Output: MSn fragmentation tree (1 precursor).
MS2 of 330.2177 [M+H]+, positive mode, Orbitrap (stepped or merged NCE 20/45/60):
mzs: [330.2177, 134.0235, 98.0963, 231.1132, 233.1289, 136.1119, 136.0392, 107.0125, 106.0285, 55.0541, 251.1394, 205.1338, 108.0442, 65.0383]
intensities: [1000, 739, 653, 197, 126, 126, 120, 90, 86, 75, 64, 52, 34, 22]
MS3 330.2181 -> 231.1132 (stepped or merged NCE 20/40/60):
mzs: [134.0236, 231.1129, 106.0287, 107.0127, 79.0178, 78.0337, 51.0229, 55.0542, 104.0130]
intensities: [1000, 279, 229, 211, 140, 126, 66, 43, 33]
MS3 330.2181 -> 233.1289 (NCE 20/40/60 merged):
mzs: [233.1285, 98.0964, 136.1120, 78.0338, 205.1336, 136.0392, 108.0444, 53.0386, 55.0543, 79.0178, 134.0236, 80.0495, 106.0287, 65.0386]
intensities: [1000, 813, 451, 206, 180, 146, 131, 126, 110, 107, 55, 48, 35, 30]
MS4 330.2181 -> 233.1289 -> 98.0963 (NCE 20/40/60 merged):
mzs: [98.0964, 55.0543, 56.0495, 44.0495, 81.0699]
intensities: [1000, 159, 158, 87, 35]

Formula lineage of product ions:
C19H28N3O2+ -(C6H13N)-> C13H15N2O2+
C19H28N3O2+ -(C6H11N)-> C13H17N2O2+ -(C7H5NO2)-> C6H12N+
Neutral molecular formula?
C19H27N3O2
What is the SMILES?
O=C(c1cncc(C(=O)N2CCCCCC2)c1)N1CCCCCC1
